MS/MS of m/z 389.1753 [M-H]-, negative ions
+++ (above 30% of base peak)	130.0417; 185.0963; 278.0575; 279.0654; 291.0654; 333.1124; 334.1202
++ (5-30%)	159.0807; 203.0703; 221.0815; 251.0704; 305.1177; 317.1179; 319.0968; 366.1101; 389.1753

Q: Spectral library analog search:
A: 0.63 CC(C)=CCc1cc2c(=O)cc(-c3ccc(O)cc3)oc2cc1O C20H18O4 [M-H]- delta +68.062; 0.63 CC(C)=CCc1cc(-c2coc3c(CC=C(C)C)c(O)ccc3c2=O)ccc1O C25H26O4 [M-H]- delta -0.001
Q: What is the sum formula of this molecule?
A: C25H26O4
Q: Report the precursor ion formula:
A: C25H25O4-
Q: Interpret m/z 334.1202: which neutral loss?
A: C4H7
Q: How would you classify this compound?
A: Phenylpropanoids and polyketides > Flavonoids
Q: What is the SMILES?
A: CC(C)=CCc1cc(-c2cc(=O)c3cc(CC=C(C)C)c(O)cc3o2)ccc1O
Q: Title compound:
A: Licoflavone B
Q: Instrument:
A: Orbitrap ID-X
Q: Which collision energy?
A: NCE 60
